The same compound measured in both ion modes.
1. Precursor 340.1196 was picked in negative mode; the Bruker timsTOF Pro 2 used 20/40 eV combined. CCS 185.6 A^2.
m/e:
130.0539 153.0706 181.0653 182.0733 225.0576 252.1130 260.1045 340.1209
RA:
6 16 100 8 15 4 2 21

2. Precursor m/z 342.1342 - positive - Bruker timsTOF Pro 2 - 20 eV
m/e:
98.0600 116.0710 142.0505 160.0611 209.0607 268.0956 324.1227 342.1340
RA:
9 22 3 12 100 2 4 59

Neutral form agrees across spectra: 341.1269 from 340.1196 as [M-H]-; 341.1269 from 342.1342 as [M+H]+.
formula	C19H19NO5
fragments	from the [M+H]+ precursor, 324.1227 C19H18NO4+, 209.0607 C14H9O2+, 160.0611 C6H10NO4+, 116.0710 C5H10NO2+, 98.0600 C5H8NO+
smiles	Cc1c(C(=O)N2CC(O)C(O)C(O)C2)oc2c1ccc1ccccc12
name	(3R,4s,5S)-1-{3-methylnaphtho[1,2-b]furan-2-carbonyl}piperidine-3,4,5-triol
